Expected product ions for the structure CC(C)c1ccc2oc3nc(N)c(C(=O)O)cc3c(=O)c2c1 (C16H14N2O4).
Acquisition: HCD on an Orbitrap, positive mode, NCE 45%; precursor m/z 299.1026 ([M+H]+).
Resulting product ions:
- m/z=41.038; rel_int=4
- m/z=182.097; rel_int=4
- m/z=213.066; rel_int=31
- m/z=214.050; rel_int=17
- m/z=223.063; rel_int=5
- m/z=238.086; rel_int=12
- m/z=239.045; rel_int=25
- m/z=244.097; rel_int=28
- m/z=253.097; rel_int=24
- m/z=255.113; rel_int=4
- m/z=256.097; rel_int=47
- m/z=257.056; rel_int=37
- m/z=281.092; rel_int=100
- m/z=299.103; rel_int=20
